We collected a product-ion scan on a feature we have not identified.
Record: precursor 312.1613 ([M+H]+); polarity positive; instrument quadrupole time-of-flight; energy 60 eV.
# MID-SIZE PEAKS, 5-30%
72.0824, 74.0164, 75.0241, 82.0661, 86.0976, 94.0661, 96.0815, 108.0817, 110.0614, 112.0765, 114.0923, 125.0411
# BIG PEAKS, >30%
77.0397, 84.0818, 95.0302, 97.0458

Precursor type [M+H]+; M(neutral) = 312.1613 - 1.0073 = 311.1540 Da.
26 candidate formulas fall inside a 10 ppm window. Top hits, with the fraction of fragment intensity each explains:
C17H18FN5 -1.9 ppm, 96%
C16H22FNO4 +2.4 ppm, 100%
C14H19F2N5O -5.6 ppm, 100%
Coverage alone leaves C16H22FNO4 and C14H19F2N5O tied. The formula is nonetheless C16H22FNO4 (+2.4 ppm, RDBE 6).
The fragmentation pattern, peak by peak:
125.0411 C7H6FO+, loss of C9H17NO3
114.0923 C6H12NO+, loss of C10H11FO3
112.0765 C6H10NO+, loss of C10H13FO3
97.0458 C6H6F+, loss of C10H17NO4
95.0302 C6H4F+, loss of C10H19NO4
86.0976 C5H12N+, loss of C11H11FO4
84.0818 C5H10N+, loss of C11H13FO4
Fragment-to-structure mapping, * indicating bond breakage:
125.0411 *COc1ccccc1F
114.0923 *C1CN(*)CC(C)(C)O1
112.0765 *C1CN(*)CC(C)(C)O1
97.0458 *c1ccccc1F
Candidate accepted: c1ccc(F)c(OCC(=O)N2CC(COC)OC(C)(C)C2)c1, C16H22FNO4.
